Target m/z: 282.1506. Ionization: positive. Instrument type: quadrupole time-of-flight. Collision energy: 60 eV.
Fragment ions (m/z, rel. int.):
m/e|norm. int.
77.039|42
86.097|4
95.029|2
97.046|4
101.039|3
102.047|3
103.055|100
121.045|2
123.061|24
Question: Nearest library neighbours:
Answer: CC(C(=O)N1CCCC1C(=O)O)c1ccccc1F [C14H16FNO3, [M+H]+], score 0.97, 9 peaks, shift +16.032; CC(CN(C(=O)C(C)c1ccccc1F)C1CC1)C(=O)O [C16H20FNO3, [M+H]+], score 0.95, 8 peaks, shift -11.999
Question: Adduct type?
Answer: [M+H]+
Question: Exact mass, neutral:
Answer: 281.1427
Question: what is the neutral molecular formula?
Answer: C15H20FNO3
Question: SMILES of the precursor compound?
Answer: c1cccc(C(C)C(=O)NC(C(=O)O)C(C)CC)c1F
